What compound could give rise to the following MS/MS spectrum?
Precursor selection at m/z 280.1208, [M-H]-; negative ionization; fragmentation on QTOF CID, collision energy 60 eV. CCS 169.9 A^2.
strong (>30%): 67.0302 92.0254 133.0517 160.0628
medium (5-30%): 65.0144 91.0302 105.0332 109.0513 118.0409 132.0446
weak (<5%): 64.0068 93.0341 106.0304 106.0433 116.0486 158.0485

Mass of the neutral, [M-H]- basis: 280.1208 + 1.0073 = 281.1281 Da
Candidate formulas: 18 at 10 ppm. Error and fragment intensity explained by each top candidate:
C15H15N5O +1.5 ppm, 100%
C12H16FN5O2 -2.6 ppm, 100%
C13H20N3O2P -4.4 ppm, 100%
C14H20ClN3O -5.0 ppm, 100%
C14H19NO5 +6.2 ppm, 77%
Fragment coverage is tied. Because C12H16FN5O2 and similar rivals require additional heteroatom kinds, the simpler C15H15N5O is chosen (+1.5 ppm; RDBE 11).
Peak-by-peak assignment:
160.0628 C7H6N5-, loss of C8H8O
105.0332 C7H5O-, loss of C8H9N5
92.0254 C4H2N3-, loss of C11H12N2O
91.0302 C5H3N2-, loss of C10H11N3O
67.0302 C3H3N2-, loss of C12H11N3O
65.0144 C3HN2-, loss of C12H13N3O
Annotated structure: [3-({[6-(1H-pyrazol-1-yl)pyrazin-2-yl]amino}methyl)phenyl]methanol (C15H15N5O), c1cc(CO)cc(CNc2cncc(-n3cccn3)n2)c1
Heads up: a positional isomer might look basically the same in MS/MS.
